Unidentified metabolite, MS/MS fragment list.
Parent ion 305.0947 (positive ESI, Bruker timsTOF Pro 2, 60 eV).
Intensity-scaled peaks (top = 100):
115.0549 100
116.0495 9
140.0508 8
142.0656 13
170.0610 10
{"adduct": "[M+H]+", "formula": "C15H16N2O3S", "smiles": "O=C(NC1CCS(=O)(=O)C1)c1c[nH]cc1-c1ccccc1"}
